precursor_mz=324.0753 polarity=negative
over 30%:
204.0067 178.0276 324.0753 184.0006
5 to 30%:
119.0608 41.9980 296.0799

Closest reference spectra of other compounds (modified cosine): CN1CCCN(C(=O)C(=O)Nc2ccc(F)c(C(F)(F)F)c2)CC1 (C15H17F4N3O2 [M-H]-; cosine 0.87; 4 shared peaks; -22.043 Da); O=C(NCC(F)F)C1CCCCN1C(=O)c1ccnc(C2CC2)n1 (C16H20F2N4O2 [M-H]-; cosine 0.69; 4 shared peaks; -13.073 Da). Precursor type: [M-H]-. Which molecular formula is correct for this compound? C15H11F4N3O. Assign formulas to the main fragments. 204.0067 C8H2F4NO-, 184.0006 C8HF3NO-, 178.0276 C7H4F4N-. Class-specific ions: 41.9980 = cyanate. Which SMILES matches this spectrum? O=C(Nc1ccc(F)c(C(F)(F)F)c1)c1cc(C2CC2)ncn1. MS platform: Orbitrap ID-X. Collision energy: 45% (normalized).
